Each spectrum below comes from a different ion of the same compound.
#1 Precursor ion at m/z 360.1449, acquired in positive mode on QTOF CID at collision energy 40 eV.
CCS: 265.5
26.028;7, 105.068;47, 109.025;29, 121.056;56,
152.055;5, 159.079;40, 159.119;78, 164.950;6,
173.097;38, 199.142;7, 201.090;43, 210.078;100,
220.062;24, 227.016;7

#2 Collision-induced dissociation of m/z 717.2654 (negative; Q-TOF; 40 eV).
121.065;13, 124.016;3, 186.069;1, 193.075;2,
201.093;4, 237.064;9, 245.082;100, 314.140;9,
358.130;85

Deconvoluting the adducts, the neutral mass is 359.1376 from 360.1449 as [M+H]+; 359.1363 from 717.2654 as [2M-H]-.
{"formula": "C19H21NO6", "fragments": "from the [2M-H]- precursor, 358.130 C19H20NO6-, 314.140 C18H20NO4-, 201.093 C13H13O2-, 124.016 C6H4O3-, 121.065 C8H9O-", "smiles": "Cc1ccc(OCc2ccc(C(=O)N3CCOCC3C(=O)O)o2)c(C)c1"}
